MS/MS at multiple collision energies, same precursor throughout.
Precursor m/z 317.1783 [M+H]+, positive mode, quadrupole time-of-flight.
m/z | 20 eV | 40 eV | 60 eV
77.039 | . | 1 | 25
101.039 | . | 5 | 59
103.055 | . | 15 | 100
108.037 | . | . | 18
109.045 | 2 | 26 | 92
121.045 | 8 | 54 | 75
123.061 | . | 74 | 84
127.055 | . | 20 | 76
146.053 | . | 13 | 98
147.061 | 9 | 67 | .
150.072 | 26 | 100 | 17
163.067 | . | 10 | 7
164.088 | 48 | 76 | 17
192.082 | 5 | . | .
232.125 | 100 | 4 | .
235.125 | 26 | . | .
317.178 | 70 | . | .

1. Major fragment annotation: 235.125 C13H16FN2O+; 232.125 C13H15FN3+; 164.088 C10H11FN+; 163.067 C9H8FN2+; 150.072 C9H9FN+; 123.061 C8H8F+; 121.045 C8H6F+; 109.045 C7H6F+
2. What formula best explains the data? C17H21FN4O
3. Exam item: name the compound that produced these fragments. N-cyclopropyl-2-(4-fluorophenyl)-2-{[2-(4-methyl-1H-pyrazol-1-yl)ethyl]amino}acetamide
4. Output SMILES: c1cc(F)ccc1C(NCCn1cc(C)cn1)C(=O)NC1CC1
